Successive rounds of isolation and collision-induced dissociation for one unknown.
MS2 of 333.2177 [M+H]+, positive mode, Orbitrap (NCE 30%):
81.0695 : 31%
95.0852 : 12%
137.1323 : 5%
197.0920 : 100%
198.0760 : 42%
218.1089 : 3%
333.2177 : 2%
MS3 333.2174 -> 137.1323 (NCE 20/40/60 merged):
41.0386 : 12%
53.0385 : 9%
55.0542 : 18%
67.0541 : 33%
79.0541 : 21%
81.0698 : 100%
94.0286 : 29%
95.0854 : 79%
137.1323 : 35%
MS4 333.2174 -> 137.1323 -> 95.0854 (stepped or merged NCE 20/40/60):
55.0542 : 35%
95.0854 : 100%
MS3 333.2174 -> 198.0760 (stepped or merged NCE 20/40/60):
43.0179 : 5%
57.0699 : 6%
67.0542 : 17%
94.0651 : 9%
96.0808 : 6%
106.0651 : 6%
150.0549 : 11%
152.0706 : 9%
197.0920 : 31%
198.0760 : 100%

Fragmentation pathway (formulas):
C19H29N2O3+ -(C9H12N2O3)-> C10H17+ -(C3H6)-> C7H11+
Q: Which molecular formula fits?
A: C19H28N2O3
Q: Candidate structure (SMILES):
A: O=C(NC1CCC2CCCCC2C1)c1coc(C2CCOCC2)n1
